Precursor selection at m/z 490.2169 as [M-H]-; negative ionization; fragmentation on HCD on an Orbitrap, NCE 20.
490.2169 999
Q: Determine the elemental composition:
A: C28H33N3O3S
